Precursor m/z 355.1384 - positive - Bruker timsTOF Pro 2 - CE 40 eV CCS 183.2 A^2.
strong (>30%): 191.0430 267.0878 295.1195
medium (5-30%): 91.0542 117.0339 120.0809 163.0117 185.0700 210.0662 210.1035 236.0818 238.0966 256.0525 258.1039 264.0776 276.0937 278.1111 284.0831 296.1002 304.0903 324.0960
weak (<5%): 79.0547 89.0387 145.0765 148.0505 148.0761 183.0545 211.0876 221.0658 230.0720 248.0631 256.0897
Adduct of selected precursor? [M+H]+. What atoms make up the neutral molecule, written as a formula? C16H17F3N4O2. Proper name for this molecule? 1-ethyl-N-[2-methyl-5-(methylcarbamoyl)phenyl]-3-(trifluoromethyl)-1H-pyrazole-4-carboxamide. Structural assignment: N(C(=O)c1cn(CC)nc1C(F)(F)F)c1cc(C(=O)NC)ccc1C.
